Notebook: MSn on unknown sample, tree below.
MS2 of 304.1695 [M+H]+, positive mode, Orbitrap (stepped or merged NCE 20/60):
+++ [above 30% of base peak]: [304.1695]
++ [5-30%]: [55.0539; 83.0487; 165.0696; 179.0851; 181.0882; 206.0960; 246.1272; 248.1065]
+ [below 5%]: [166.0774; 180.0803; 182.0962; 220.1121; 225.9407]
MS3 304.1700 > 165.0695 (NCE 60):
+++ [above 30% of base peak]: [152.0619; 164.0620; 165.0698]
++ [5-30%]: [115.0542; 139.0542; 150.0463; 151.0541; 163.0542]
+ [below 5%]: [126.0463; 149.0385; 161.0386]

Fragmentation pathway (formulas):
C21H22NO+ -(C8H13NO)-> C13H9+
- Top-ranked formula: C21H21NO
- Molecular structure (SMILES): CC1(C)CC(=O)C=C(Nc2ccc3c(c2)Cc2ccccc2-3)C1
